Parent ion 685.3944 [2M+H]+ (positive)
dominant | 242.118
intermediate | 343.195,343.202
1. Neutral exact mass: 342.1943
2. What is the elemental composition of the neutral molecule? C20H26N2O3
3. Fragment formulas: 343.202 C20H27N2O3+, 242.118 C15H16NO2+
4. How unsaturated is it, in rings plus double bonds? 9
5. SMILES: O=C(CC1=CCCCC1)Nc1ccc(C(=O)NC2CCOCC2)cc1
6. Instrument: Bruker timsTOF Pro 2
7. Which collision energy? 40 eV
8. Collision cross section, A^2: 277.9
